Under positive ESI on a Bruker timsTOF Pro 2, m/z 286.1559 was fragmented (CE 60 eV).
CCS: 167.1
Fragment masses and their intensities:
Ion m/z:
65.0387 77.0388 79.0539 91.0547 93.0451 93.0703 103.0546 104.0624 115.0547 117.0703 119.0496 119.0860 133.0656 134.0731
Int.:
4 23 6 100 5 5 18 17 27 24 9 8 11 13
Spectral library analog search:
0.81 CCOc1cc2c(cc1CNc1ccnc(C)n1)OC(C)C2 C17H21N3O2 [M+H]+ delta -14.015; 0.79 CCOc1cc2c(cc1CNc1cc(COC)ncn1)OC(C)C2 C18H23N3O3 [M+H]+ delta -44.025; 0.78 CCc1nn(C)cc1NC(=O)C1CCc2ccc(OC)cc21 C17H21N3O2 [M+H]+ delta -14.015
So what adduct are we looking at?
[M+H]+
Formula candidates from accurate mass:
C11H22F3N3S (-0.1 ppm), C16H19N3O2 (+3.1 ppm), C13H23ClF3N (+5.3 ppm), C13H23N3O2S (-8.7 ppm); 20 CHNOPSFCl formulas within 10 ppm
Molecular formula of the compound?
C16H19N3O2
Top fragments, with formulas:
134.0731 C7H8N3+, 133.0656 C9H9O+, 117.0703 C9H9+, 115.0547 C9H7+, 104.0624 C8H8+, 103.0546 C8H7+, 91.0547 C7H7+, 77.0388 C6H5+
RDBE:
9
Functional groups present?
amide, methoxy, benzene ring
Structural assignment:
COc1ccc(C)cc1CCNC(=O)c1cnc(C)cn1
